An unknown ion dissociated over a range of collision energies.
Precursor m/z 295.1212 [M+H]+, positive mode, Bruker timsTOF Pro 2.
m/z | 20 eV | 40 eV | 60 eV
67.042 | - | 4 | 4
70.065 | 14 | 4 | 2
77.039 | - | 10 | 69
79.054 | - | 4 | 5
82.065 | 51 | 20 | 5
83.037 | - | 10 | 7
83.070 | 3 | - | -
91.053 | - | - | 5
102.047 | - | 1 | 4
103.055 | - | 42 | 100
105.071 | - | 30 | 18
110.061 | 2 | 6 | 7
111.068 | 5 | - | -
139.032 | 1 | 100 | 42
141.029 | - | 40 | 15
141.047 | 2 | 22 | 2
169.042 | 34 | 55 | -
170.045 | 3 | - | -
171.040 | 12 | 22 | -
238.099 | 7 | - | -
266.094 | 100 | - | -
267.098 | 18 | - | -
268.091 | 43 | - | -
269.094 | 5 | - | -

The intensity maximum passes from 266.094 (C14H17ClNO2+) at low energy to 103.055 (C8H7+) at high energy.
Top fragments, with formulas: 266.094 C14H17ClNO2+, 169.042 C9H10ClO+, 141.047 C8H10Cl+, 139.032 C8H8Cl+, 105.071 C8H9+, 103.055 C8H7+, 83.037 C4H5NO+, 82.065 C5H8N+
Formula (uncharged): C15H19ClN2O2
Structure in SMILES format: Cc1cc(OCC(=O)NC2C3CNCC32)cc(C)c1Cl
